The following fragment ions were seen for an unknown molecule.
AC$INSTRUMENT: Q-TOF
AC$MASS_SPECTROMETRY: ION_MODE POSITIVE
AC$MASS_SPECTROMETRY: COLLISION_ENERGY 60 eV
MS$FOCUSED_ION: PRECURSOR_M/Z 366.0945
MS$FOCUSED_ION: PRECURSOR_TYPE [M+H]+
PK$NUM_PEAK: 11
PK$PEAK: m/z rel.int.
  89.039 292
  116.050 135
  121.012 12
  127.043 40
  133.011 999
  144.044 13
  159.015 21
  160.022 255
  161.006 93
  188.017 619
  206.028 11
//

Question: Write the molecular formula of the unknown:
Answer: C16H19N3O3S2
Question: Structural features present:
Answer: amide, sulfonamide, benzene ring, piperazine, thiazole
Question: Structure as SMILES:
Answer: CC1CN(C(=O)c2ncsc2-c2ccccc2)CCN1S(C)(=O)=O
